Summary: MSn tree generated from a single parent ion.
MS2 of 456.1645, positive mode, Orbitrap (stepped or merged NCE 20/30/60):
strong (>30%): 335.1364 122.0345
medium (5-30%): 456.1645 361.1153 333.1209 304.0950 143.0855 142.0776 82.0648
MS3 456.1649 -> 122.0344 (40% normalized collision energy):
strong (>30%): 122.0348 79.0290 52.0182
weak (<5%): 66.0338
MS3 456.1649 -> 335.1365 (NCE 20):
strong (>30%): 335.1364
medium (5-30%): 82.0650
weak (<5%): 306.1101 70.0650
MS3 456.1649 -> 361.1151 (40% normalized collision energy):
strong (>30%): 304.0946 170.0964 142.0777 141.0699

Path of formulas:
C23H21F3N5O2+ -(C18H17F3N2O)-> C5H4N3O+
C23H21F3N5O2+ -(C5H3N3O)-> C18H18F3N2O+
Name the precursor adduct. [M+H]+
Predicted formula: C23H20F3N5O2
Compound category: Organic oxygen compounds > Organooxygen compounds > Ethers
Which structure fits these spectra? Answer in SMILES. O=C(Nc1cccnn1)N1CCC(=Cc2cccc(Oc3ccc(C(F)(F)F)cn3)c2)CC1
